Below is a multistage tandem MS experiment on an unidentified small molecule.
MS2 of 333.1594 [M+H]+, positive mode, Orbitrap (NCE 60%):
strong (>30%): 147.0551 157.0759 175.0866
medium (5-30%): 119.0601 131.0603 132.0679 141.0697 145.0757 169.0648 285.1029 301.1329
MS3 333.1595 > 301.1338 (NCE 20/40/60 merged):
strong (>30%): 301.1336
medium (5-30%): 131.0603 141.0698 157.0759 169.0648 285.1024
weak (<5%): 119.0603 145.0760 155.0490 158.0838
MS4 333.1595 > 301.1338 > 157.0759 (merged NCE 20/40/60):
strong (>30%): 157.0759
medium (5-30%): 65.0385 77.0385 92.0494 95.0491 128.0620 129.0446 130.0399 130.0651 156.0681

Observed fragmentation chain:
C21H21N2O2+ -(CH4O)-> C20H17N2O+ -(C10H8O)-> C10H9N2+
So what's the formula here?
C21H20N2O2
Which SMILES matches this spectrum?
COCc1nc2ccccc2n1CCOc1cccc2ccccc12
